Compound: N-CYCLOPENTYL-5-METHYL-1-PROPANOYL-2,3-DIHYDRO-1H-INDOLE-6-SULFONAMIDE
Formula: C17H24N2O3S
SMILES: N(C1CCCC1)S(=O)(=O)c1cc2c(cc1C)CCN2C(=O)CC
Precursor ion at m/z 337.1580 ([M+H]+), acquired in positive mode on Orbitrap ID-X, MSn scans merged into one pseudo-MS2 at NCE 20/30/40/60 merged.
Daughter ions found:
# WEAK
77.0385 [C6H5+]; 79.0541; 89.0384 [C7H5+]; 106.0650; 130.0650 [C9H8N+]; 148.0757
# MEDIUM
57.0334 [C3H5O+]; 107.0490; 117.0572; 133.0884 [C9H11N+]; 188.1069 [C12H14NO+]; 216.1132; 270.0796; 337.1583 [C17H25N2O3S+]
# STRONG
132.0806 [C9H10N+]; 134.0599; 135.0678; 150.0913; 206.1176; 269.0956 [C12H17N2O3S+]
